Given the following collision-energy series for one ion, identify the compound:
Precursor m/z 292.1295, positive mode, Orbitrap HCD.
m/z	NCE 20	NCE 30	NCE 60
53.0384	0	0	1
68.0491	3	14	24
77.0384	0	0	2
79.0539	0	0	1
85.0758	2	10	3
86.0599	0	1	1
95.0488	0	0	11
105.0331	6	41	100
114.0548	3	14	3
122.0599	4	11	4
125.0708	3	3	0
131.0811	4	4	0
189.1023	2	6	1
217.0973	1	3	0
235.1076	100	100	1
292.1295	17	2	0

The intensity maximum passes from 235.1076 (C12H15N2O3+) at low energy to 105.0331 (C7H5O+) at high energy.
- Selected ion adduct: [M+H]+
- Chemical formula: C14H17N3O4
- What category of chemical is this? Organic acids and derivatives > Carboxylic acids and derivatives
- Give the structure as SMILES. N(C(=O)c1ccccc1)C1CC(C(=O)O)N(C(=O)CN)C1
- Which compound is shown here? Danegaptide
